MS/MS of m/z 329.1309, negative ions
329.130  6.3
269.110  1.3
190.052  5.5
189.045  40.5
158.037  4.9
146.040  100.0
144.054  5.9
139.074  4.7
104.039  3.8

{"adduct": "[M-H]-", "neutral_mass": "330.1380", "candidate_formulas": "C18H19FN2O3 (+0.6 ppm), C11H19FN8OS (-1.5 ppm), C10H23FN4O5S (+2.6 ppm), C13H19F5N2O2 (+4.6 ppm); 58 CHNOPSFCl formulas within 10 ppm", "formula": "C18H19FN2O3", "precursor_ion": "C18H18FN2O3-", "fragments": "146.040 C9H5FN-", "smiles": "O=C(O)CC1(NC(=O)c2ccc(F)c3ccncc23)CCCCC1", "name": "2-[1-(5-fluoroisoquinoline-8-amido)cyclohexyl]acetic acid", "instrument": "Bruker timsTOF Pro 2", "collision_energy": "40 eV", "ccs": "180.6"}
